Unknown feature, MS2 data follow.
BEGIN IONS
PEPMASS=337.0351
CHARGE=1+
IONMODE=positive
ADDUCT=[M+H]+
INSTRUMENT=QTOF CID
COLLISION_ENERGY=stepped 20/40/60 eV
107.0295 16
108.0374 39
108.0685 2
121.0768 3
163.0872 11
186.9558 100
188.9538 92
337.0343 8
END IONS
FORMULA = C15H14BrFN2O
SMILES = c1(Br)cc(F)ccc1CNc1cccc(NC(C)=O)c1
NAME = N-(3-{[(2-bromo-4-fluorophenyl)methyl]amino}phenyl)acetamide
